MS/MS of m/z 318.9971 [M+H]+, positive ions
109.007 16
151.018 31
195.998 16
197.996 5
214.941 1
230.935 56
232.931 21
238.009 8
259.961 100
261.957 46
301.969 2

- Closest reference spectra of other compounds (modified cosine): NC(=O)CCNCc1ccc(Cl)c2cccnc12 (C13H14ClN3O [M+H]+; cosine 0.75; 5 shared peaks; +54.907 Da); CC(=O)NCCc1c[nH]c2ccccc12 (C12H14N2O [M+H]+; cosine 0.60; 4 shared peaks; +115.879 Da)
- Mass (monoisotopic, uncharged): 317.9900
- Formula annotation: C11H11ClN2O3S2
- Translate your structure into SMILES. C(CC(N)=O)NS(=O)(=O)c1cc2cc(Cl)ccc2s1
- Instrument: Bruker timsTOF Pro 2
- Collision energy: 20 eV
- CCS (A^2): 171.4
